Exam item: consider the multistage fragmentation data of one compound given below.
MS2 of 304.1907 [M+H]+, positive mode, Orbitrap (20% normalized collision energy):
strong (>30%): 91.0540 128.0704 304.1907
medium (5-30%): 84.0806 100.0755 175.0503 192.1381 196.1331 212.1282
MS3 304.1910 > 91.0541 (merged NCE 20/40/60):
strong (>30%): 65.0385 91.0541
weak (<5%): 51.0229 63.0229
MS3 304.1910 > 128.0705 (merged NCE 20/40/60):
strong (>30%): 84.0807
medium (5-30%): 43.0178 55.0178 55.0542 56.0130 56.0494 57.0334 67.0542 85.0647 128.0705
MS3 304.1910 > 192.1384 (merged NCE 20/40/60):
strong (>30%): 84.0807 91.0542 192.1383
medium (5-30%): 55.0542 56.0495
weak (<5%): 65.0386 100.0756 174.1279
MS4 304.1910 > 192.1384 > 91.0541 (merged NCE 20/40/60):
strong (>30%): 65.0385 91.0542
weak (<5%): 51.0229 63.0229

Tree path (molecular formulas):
C18H26NO3+ -(C11H19NO3)-> C7H7+
C18H26NO3+ -(C12H16O)-> C6H10NO2+
C18H26NO3+ -(C6H8O2)-> C12H18NO+ -(C5H11NO)-> C7H7+
Formula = C18H25NO3
Smiles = O=C(C1CCCOC1)N1CCC(OCc2ccccc2)CC1
